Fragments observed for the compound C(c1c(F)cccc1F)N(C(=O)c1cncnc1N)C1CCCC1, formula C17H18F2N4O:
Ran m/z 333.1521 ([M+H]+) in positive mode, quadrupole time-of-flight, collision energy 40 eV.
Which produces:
127.0363 (100, C7H5F2+), 122.0359 (36, C5H4N3O+), 265.0906 (34, C12H11F2N4O+), 248.0664 (16, C12H8F2N3O+), 247.0798 (14, C12H9F2N4+), 95.0253 (12), 144.0627 (7, C7H8F2N+), 124.0517 (6, C5H6N3O+), 200.0626 (5), 210.1099 (3, C12H14F2N+), 212.1257 (3, C12H16F2N+), 121.0520 (3), 333.1532 (2, C17H19F2N4O+), 222.0840 (2, C11H10F2N3+)
